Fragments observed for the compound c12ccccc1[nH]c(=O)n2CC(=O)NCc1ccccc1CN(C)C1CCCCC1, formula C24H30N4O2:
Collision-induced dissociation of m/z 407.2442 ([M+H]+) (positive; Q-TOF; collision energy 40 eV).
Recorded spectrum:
93.0699 9
105.0701 3
119.0607 4
120.0811 85
121.0652 7
134.0969 5
147.0559 100
175.0510 10
249.1023 5
294.1235 4
325.1658 4
407.2432 4
CCS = 197.9
